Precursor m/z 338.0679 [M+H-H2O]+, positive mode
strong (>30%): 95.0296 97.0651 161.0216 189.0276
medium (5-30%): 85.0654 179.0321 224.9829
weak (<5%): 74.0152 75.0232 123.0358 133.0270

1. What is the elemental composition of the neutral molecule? C13H16F3NO5S
2. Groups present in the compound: alcohol; sulfonamide; benzene ring; trifluoromethyl
3. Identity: N-[(3-hydroxy-2-methyloxolan-3-yl)methyl]-3-(trifluoromethoxy)benzene-1-sulfonamide
4. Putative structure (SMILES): CC1OCCC1(O)CNS(=O)(=O)c1cccc(OC(F)(F)F)c1
5. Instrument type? Bruker timsTOF Pro 2
6. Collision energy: 40 eV
7. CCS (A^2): 168.5
